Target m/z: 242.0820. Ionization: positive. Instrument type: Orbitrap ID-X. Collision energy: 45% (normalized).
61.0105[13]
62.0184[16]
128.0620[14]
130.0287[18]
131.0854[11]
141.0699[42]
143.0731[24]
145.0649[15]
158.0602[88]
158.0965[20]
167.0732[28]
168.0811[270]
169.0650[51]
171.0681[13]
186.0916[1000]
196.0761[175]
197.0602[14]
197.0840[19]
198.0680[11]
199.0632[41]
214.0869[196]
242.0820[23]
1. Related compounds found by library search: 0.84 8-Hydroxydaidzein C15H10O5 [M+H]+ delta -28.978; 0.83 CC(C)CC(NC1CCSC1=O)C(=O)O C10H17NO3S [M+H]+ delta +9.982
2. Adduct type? [M+H]+
3. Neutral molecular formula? C14H11NO3
4. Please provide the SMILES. CC1(C)C(=O)NC2=C1C(=O)C(=O)c1ccccc12
